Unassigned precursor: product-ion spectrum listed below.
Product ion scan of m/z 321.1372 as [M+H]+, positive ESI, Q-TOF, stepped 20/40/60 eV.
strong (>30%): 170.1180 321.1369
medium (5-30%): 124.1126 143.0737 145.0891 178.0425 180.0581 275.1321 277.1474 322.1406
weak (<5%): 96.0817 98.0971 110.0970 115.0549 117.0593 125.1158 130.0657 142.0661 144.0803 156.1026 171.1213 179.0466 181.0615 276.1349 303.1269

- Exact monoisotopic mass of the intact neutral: 320.1292
- Product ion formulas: 277.1474 C16H22ClN2+, 275.1321 C16H20ClN2+, 180.0581 C10H11ClN+, 178.0425 C10H9ClN+, 170.1180 C9H16NO2+, 145.0891 C10H11N+, 143.0737 C10H9N+, 124.1126 C8H14N+
- Give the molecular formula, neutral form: C17H21ClN2O2
- SMILES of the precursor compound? c12ccc(Cl)cc1ccn2CCN1CCCC(C)(C(=O)O)C1
- Identify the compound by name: 1-[2-(5-chloro-1H-indol-1-yl)ethyl]-3-methylpiperidine-3-carboxylic acid
